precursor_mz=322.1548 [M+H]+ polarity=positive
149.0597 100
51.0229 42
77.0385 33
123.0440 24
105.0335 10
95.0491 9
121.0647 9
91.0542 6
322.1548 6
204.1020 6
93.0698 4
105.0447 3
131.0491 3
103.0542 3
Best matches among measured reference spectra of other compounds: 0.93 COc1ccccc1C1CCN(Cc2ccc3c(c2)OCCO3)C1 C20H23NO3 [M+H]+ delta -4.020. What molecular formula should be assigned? C19H19N3O2. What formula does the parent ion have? C19H20N3O2+. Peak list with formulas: 149.0597 C9H9O2+; 123.0440 C7H7O2+; 121.0647 C8H9O+; 105.0335 C7H5O+; 95.0491 C6H7O+; 91.0542 C7H7+; 77.0385 C6H5+; 51.0229 C4H3+. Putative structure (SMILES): c1ccc2c(c1)ncn2C1CN(Cc2ccc3c(c2)OCCO3)C1. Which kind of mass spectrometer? Orbitrap ID-X, MSn scans merged into one pseudo-MS2. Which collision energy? NCE 20/30/40/60 merged.
